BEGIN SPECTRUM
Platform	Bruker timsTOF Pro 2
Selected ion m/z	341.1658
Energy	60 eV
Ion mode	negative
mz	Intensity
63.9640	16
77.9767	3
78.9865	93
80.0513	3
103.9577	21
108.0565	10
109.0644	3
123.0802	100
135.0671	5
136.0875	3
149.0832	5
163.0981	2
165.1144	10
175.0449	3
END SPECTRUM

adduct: [M-H]-
precursor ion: C15H25N4O3S-
formula: C15H26N4O3S
groups: amide
smiles: CC(C)CCS(=O)(=O)CC(=O)N1CCn2c(nnc2C(C)C)C1
